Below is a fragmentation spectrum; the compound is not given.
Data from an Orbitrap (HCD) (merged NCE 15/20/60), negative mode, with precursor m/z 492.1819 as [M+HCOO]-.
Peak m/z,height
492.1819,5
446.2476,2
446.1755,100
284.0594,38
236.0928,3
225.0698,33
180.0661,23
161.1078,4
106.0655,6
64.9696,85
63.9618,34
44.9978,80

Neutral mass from [M+HCOO]-: 492.1819 - 44.9982 = 447.1837 Da.
83 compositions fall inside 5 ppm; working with C22H29N3O5S (+2.0 ppm; RDBE 10).
How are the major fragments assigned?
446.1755 C22H28N3O5S-, loss of formic acid from the adduct (CH2O2)
284.0594 C12H14NO5S-, loss of C11H16N2O2
225.0698 C10H13N2O2S-, loss of C13H17NO5
64.9696 HO2S-, loss of C23H29N3O5
63.9618 O2S-, loss of C23H30N3O5
Substructure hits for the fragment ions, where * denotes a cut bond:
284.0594 *S(=O)(=O)CCCNC(=O)c1cc(OC)cc(OC)c1
225.0698 *S(=O)(=O)N1CCN(c2ccccc2)CC1
Structure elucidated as COc1cc(OC)cc(C(=O)NCCCS(=O)(=O)N2CCN(c3ccccc3)CC2)c1; its formula is C22H29N3O5S.
